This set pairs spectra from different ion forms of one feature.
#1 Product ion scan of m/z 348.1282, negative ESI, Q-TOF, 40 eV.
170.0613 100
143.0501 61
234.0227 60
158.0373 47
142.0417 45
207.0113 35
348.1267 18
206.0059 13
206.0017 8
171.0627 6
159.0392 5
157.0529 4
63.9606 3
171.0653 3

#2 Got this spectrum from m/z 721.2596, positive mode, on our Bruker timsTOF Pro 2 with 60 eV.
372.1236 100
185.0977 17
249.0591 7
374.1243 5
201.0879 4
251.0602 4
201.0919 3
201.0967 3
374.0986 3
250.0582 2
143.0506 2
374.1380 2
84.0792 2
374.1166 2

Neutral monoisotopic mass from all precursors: 349.1355 from 348.1282 as [M-H]-, 349.1352 from 721.2596 as [2M+Na]+.
Neutral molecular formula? C18H23NO4S
Formula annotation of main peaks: from the [M-H]- precursor, 234.0227 C11H8NO3S-; 207.0113 C10H7O3S-; 143.0501 C10H7O-; 142.0417 C10H6O-; 63.9606 O2S-
Give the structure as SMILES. CCCOc1ccc2cc(S(=O)(=O)NCC3CCCO3)ccc2c1
